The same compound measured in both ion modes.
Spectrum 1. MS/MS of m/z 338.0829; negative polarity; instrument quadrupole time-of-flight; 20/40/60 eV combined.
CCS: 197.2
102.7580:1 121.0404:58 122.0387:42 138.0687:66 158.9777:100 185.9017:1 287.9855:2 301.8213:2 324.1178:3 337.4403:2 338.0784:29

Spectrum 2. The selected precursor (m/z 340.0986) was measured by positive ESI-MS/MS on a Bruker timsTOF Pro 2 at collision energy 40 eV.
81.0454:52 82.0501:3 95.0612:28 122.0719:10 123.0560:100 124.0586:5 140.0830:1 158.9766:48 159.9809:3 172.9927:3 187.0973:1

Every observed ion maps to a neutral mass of 339.0902 from 338.0829 as [M-H]-; 339.0913 from 340.0986 as [M+H]+.
FORMULA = C16H19Cl2N3O
FRAGMENTS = from the [M-H]- precursor, 158.9777 C7H5Cl2-, 121.0404 C6H5N2O-
SMILES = CC(C)(Cc1ccc(Cl)cc1Cl)NC(=O)CCc1c[nH]cn1
